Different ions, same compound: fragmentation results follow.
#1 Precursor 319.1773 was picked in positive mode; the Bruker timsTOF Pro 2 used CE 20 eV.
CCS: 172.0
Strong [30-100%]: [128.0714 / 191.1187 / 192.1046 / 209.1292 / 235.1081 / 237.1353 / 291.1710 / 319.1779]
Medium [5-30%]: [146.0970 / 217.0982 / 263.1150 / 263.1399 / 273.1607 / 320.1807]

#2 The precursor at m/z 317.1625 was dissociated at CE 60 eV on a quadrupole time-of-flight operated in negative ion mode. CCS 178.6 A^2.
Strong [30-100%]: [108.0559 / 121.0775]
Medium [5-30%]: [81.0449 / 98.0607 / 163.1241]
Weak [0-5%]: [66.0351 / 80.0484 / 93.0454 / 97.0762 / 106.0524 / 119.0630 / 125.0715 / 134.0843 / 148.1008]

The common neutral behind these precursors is 318.1700 from 319.1773 as [M+H]+, 318.1698 from 317.1625 as [M-H]-.
formula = C16H22N4O3
fragments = from the [M-H]- precursor, 148.1008 C9H12N2-; 121.0775 C7H9N2-; 108.0559 C5H6N3-; 98.0607 C5H8NO-
smiles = O=C(CC1CC1)NC1CC(C(=O)O)CC1n1cc(C2CC2)nn1
